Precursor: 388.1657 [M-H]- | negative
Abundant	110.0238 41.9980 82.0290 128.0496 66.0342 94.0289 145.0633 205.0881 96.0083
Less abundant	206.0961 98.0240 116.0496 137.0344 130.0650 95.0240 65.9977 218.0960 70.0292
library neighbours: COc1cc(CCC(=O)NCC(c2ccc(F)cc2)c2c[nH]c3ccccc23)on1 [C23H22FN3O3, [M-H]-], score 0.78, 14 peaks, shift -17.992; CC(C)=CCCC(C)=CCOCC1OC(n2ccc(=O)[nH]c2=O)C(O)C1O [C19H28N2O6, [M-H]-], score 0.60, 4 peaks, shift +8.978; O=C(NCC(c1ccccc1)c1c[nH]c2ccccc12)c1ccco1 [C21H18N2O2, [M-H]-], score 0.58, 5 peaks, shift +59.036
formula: C23H23N3O3
groups: amide; methoxy; benzene ring; indole
smiles: COc1cc(CCC(=O)NCC(c2ccccc2)c2c[nH]c3ccccc23)on1
name: N-[2-(1H-indol-3-yl)-2-phenylethyl]-3-(3-methoxy-1,2-oxazol-5-yl)propanamide
instrument: Orbitrap ID-X
collision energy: NCE 60
